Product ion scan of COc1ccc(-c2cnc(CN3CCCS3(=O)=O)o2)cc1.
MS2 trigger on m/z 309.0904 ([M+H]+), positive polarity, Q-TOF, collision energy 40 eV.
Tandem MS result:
133.0655  100 | 188.0714  10 = C11H10NO2+ | 135.0449  6 | 118.0420  4
CCS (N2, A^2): 171.6
